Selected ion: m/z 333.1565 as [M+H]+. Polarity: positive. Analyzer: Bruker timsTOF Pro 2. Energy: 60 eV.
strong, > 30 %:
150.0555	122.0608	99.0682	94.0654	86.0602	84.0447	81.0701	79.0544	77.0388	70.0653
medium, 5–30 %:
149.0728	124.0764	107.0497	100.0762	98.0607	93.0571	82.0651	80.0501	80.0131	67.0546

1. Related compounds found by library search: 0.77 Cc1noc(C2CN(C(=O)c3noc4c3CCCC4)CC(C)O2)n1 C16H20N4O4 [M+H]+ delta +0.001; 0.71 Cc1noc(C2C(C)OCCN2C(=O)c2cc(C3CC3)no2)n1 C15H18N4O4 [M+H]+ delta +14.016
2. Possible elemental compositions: C16H20N4O4 (+2.3 ppm), C11H26FN2O6P (-6.1 ppm), C10H25ClN4O6 (+8.9 ppm); 48 CHNOPSFCl formulas within 10 ppm
3. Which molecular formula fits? C16H20N4O4
4. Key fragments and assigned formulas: 150.0555 C8H8NO2+, 94.0654 C6H8N+, 86.0602 C4H8NO+, 84.0447 C4H6NO+, 70.0653 C4H8N+
5. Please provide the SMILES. Cc1noc(C2C(C)OCCN2C(=O)c2noc3c2CCCC3)n1
